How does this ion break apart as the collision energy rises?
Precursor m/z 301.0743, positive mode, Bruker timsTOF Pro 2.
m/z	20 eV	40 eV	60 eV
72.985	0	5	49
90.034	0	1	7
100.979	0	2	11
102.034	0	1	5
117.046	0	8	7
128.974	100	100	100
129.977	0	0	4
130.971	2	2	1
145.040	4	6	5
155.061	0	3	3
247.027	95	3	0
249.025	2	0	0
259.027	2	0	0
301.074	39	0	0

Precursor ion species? [M+H]+
What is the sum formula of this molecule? C16H13ClN2O2
Predicted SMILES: N#Cc1cccc(N(C(=O)c2ccc(Cl)o2)C2CCC2)c1
